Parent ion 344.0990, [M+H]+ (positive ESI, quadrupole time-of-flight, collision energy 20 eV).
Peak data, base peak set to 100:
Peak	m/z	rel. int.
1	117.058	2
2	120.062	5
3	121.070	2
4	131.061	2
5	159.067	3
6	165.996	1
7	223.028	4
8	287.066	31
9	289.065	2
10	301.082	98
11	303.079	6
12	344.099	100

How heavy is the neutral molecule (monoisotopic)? 343.0915
Parent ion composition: C13H16F2N5O2S+
Note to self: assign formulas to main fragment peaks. 303.079 C13H13N5O2S+, 223.028 C8H7N4O2S+, 120.062 C5H8F2N+
Looking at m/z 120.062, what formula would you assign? C5H8F2N+
Which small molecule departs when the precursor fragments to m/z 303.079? F2H3
Which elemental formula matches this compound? C13H15F2N5O2S
RDBE: 8
What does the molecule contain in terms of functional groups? sulfonamide, benzene ring
Proposed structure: N(CC(F)F)(C1CC1)S(=O)(=O)c1cccc(-c2nnnn2C)c1
